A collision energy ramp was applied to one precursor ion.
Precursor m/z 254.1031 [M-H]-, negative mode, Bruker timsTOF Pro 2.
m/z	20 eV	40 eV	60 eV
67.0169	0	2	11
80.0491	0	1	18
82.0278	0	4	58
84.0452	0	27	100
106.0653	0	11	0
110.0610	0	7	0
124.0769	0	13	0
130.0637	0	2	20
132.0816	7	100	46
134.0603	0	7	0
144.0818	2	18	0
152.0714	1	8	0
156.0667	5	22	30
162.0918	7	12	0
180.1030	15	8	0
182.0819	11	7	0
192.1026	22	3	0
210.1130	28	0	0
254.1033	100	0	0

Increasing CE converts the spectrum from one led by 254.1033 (C12H16NO5-) to one led by 84.0452 (C4H6NO-).
fragments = 210.1130 C11H16NO3-; 192.1026 C11H14NO2-; 182.0819 C9H12NO3-; 180.1030 C10H14NO2-; 162.0918 C10H12NO-; 156.0667 C7H10NO3-; 144.0818 C10H10N-; 132.0816 C9H10N-
formula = C12H17NO5
smiles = O=C(O)C1CC2OCCC2N1C(=O)C1CCCO1
